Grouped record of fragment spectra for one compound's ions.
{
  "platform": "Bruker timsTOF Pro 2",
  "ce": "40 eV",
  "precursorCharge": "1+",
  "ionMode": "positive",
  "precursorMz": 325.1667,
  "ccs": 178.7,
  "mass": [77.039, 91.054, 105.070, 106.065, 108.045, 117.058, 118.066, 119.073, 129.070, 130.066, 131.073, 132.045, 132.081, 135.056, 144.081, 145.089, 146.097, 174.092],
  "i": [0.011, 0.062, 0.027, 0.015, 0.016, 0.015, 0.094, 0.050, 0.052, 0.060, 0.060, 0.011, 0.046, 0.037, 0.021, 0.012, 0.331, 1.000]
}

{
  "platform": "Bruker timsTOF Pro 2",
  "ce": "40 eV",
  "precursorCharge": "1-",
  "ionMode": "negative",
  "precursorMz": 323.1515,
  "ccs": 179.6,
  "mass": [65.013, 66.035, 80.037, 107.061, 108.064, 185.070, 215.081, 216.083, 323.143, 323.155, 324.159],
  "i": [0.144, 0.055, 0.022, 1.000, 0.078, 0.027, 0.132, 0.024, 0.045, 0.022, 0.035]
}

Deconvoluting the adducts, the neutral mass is 324.1594 from 325.1667 as [M+H]+; 324.1588 from 323.1515 as [M-H]-.
1. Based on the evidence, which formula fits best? C18H20N4O2
2. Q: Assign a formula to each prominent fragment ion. from the [M+H]+ precursor, 174.092 C11H12NO+; 146.097 C10H12N+; 130.066 C9H8N+; 118.066 C8H8N+; 91.054 C7H7+
3. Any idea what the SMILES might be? N1(c2cccc(CNC(=O)c3cc(C4CC4)[nH]n3)c2)CCCC1=O
4. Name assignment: 5-cyclopropyl-N-{[3-(2-oxopyrrolidin-1-yl)phenyl]methyl}-1H-pyrazole-3-carboxamide
